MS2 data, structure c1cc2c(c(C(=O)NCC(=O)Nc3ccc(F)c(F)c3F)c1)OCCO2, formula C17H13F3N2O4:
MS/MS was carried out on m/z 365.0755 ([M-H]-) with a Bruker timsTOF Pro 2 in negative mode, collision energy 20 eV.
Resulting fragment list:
strong (>30%): 154.0106 345.0692 365.0755
medium (5-30%): 146.0220 218.0458 300.0351
weak (<5%): 209.0166
